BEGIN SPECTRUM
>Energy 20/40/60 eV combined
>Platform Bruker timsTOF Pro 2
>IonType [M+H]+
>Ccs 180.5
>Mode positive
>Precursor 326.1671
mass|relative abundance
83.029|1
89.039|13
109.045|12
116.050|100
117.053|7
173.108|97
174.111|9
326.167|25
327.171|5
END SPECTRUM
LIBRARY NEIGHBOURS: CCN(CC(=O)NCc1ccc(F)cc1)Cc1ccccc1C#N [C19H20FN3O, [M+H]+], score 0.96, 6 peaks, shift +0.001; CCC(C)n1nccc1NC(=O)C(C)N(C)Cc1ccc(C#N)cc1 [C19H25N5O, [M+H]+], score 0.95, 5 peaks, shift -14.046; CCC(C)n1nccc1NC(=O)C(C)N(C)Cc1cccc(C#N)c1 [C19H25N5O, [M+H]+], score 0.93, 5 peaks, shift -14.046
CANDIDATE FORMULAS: C19H20FN3O (+2.4 ppm), C11H27N5O2S2 (-2.4 ppm), C15H29Cl2NO2 (+7.0 ppm), C14H23N5O2S (+7.9 ppm), C13H25ClFN3O3 (+9.2 ppm); 30 CHNOPSFCl formulas within 10 ppm
FORMULA: C19H20FN3O
FRAGMENTS: 116.050 C8H6N+, 109.045 C7H6F+, 89.039 C7H5+
DIAGNOSTIC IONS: 109.045 = fluorobenzyl
RDBE: 11
SMILES: CCN(CC(=O)NCc1ccc(F)cc1)Cc1cccc(C#N)c1
